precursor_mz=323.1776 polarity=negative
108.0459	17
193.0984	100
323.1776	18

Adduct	[M-H]-
Neutral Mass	324.1838
Candidate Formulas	C20H24N2O2 (+3.4 ppm), C14H26F2N2O4 (-3.7 ppm), C15H24F4N2O (+7.4 ppm); 26 CHNOPSFCl formulas within 10 ppm
Formula	C20H24N2O2
Fragments	193.0984 C10H13N2O2-, 108.0459 C6H6NO-
Name	6-hydroxy-4-methyl-N-propyl-N-(1,2,3,4-tetrahydronaphthalen-2-yl)pyridine-2-carboxamide
Smiles	CCCN(C(=O)c1cc(C)cc(O)n1)C1CCc2ccccc2C1
Instrument	Bruker timsTOF Pro 2
Collision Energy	20 eV
Ccs	260.4
